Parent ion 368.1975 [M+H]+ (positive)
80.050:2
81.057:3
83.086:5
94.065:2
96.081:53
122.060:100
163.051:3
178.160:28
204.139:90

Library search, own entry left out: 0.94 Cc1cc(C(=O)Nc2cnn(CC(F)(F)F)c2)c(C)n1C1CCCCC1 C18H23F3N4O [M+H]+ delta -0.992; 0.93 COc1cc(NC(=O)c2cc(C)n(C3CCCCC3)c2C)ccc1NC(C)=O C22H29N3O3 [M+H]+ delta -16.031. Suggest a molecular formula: C21H25N3O3. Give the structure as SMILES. Cc1cc(C(=O)Nc2ccc3c(c2)NC(=O)CO3)c(C)n1C1CCCCC1. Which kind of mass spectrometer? Bruker timsTOF Pro 2. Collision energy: 40 eV. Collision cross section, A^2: 199.3.
